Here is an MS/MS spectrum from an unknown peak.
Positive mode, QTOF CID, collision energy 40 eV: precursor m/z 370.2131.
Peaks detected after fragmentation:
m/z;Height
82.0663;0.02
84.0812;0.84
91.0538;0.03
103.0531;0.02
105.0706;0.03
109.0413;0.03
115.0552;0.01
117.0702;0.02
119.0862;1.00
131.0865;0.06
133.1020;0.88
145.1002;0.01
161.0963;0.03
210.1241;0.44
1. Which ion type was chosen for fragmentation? [M+H]+
2. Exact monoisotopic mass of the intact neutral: 369.2052
3. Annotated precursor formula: C21H28N3O3+
4. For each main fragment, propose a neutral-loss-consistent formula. 210.1241 C10H16N3O2+, 133.1020 C10H13+, 131.0865 C10H11+, 119.0862 C9H11+, 109.0413 C5H5N2O+, 105.0706 C8H9+, 84.0812 C5H10N+
5. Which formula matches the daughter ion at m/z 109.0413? C5H5N2O+
6. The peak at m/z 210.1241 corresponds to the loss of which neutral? C11H12O
7. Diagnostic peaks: 91.0538 = benzyl/tropylium, 84.0812 = tetrahydropyridinium (piperidine type)
8. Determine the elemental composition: C21H27N3O3
9. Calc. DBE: 10
10. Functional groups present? carboxylic acid; amide; benzene ring; piperidine; pyrazole
11. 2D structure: Cc1cc(C)cc(CCC(=O)N2CCC(n3ncc(C(=O)O)c3C)CC2)c1
